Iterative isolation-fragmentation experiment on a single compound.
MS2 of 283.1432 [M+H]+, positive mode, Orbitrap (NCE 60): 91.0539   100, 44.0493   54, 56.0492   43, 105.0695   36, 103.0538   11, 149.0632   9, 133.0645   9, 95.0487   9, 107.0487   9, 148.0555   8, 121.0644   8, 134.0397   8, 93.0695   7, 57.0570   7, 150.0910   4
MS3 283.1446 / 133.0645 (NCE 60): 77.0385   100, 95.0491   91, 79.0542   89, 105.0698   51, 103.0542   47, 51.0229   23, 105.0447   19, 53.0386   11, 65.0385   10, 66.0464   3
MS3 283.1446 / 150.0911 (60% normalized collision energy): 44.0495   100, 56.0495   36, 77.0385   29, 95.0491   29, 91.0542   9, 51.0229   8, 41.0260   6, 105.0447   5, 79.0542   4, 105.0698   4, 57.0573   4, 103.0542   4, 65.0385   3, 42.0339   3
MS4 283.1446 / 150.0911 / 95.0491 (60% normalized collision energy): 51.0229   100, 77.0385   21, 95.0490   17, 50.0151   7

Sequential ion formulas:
C17H19N2O2+, minus C8H10N2O gives C9H9O+
C17H19N2O2+, minus C8H7NO gives C9H12NO+, minus C3H5N gives C6H7O+
{"formula": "C17H18N2O2", "smiles": "O=C(NCc1ccccc1)N1CCOc2ccccc2C1"}
